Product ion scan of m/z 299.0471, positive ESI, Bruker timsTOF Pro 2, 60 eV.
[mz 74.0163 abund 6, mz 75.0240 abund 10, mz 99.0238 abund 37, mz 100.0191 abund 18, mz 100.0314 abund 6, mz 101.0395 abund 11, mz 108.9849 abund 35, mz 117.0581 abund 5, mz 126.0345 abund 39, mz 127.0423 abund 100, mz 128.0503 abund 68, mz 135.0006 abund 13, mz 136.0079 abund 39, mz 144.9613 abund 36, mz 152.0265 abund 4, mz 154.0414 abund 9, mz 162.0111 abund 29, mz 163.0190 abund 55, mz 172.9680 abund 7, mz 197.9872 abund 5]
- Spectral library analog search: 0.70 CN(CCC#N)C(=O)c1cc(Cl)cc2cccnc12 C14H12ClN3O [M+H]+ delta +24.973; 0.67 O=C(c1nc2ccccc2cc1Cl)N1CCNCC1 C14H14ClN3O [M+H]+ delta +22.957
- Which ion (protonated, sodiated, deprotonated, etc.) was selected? [M+H]+
- Formula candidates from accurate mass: C16H11O4P (+1.1 ppm), C12H12Cl2N4O (+3.4 ppm), C11H13ClF2O5 (-7.2 ppm), C11H16Cl2O5 (+7.9 ppm); 66 CHNOPSFCl formulas within 10 ppm
- Formula: C12H12Cl2N4O
- Assign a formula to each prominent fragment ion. 144.9613 C6H3Cl2+, 108.9849 C6H2Cl+, 75.0240 C6H3+, 74.0163 C6H2+
- Mass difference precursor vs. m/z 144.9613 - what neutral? C6H10N4O
- Best-matching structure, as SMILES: CC(=O)N(C)Cc1cn(-c2cccc(Cl)c2Cl)nn1
- Putative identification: N-{[1-(2,3-dichlorophenyl)-1H-1,2,3-triazol-4-yl]methyl}-N-methylacetamide
